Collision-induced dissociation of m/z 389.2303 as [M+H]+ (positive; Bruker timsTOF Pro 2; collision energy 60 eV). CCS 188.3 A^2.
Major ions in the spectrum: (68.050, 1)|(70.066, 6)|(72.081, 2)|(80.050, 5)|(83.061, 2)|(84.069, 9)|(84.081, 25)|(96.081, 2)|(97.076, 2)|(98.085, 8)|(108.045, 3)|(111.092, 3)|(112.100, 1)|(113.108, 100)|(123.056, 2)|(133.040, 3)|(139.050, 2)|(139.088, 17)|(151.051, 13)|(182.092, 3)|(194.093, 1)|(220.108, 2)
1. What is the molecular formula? C19H28N6O3
2. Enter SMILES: Cc1noc(C(C)N2CCN(C(=O)NCc3ccnc(OC(C)C)c3)CC2)n1
3. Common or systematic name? 4-[1-(3-methyl-1,2,4-oxadiazol-5-yl)ethyl]-N-{[2-(propan-2-yloxy)pyridin-4-yl]methyl}piperazine-1-carboxamide
